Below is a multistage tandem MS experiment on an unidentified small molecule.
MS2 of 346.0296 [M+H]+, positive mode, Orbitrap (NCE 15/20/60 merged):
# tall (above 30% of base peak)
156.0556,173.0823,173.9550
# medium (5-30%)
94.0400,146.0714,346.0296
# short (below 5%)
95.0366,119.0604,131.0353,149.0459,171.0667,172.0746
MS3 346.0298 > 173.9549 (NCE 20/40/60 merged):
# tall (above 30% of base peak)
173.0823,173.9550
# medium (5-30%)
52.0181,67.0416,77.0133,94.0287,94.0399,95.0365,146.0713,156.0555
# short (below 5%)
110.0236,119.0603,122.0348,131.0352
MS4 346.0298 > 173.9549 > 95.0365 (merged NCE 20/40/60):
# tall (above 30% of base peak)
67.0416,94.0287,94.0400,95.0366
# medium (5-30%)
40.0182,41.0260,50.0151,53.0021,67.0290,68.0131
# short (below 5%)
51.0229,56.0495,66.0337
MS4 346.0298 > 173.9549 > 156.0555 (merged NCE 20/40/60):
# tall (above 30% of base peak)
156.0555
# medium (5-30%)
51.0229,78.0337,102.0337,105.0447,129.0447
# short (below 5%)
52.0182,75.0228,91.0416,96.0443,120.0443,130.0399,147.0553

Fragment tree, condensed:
C14H13BrN5O+ -(C9H8N4)-> C5H5BrNO+ -(Br)-> C5H5NO+
Formula: C14H12BrN5O
Smiles: N#Cc1nccnc1N1CCC(Oc2ccncc2Br)C1
